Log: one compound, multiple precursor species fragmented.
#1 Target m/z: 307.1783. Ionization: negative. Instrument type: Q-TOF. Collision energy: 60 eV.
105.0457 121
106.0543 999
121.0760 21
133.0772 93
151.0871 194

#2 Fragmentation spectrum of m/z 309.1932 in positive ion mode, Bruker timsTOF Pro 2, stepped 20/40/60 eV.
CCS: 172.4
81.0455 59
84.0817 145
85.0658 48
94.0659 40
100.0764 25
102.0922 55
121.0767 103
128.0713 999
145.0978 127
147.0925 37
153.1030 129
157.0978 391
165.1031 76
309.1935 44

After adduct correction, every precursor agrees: 308.1856 from 307.1783 as [M-H]-, 308.1859 from 309.1932 as [M+H]+.
1. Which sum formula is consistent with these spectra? C15H24N4O3
2. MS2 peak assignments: from the [M+H]+ precursor, 157.0978 C7H13N2O2+, 153.1030 C8H13N2O+, 145.0978 C6H13N2O2+, 128.0713 C6H10NO2+, 84.0817 C5H10N+
3. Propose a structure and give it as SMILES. O=C(NCC1CCCOC1c1cn[nH]c1)N1CCCC1CO
4. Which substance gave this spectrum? (2R)-2-(hydroxymethyl)-N-{[(2RS,3SR)-2-(1H-pyrazol-4-yl)oxan-3-yl]methyl}pyrrolidine-1-carboxamide
